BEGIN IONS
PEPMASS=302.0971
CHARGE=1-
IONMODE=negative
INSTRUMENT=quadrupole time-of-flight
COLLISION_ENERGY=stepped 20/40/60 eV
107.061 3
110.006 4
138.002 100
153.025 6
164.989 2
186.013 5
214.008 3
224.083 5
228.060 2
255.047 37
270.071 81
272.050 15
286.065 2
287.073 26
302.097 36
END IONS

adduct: [M-H]-
neutral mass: 303.1041
precursor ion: C15H16N3O2S-
neutral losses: CH3 (a methyl radical) to 287.073; CH4O (methanol) to 270.071
formula: C15H17N3O2S
groups: amide, methoxy, thioether, benzene ring, pyrazole
smiles: c1(C(=O)Nc2ccc(SC)cc2OC)cc(C2CC2)[nH]n1
name: 5-cyclopropyl-N-[2-methoxy-4-(methylsulfanyl)phenyl]-1H-pyrazole-3-carboxamide
